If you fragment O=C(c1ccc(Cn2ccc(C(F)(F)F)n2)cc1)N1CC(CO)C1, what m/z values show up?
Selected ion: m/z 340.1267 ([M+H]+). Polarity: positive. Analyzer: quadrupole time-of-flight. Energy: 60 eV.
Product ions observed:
+++ (30-100%)	89.039 [C7H5+] 118.066 [C8H8N+] 155.061 [C10H7N2+]
++ (5-30%)	77.039 [C6H5+] 91.055 105.034 [C7H5O+] 117.058 [C8H7N+] 128.050 146.061 147.017 [C5H2F3N2+] 205.057 [C11H7F2N2+] 225.064 [C11H8F3N2+]
Collision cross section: 182.8
